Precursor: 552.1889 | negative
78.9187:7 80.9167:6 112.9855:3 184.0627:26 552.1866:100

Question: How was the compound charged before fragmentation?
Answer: [M-H]-
Question: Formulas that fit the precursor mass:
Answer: C26H23F4N9O (0.0 ppm), C16H38ClFN9O3PS2 (+2.3 ppm), C20H33F5N3O7P (-2.6 ppm); 237 CHNOPSFCl formulas within 5 ppm
Question: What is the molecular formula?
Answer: C26H23F4N9O
Question: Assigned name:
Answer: Itacitinib
Question: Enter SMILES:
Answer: N#CCC1(n2cc(-c3ncnc4[nH]ccc34)cn2)CN(C2CCN(C(=O)c3ccnc(C(F)(F)F)c3F)CC2)C1
Question: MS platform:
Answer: Orbitrap ID-X
Question: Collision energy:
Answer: 20% (normalized)
